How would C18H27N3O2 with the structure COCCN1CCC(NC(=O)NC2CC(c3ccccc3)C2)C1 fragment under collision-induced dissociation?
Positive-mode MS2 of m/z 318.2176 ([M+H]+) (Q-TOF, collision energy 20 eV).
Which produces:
>30%:
318.2182,145.1341
5-30%:
171.1137,128.1074
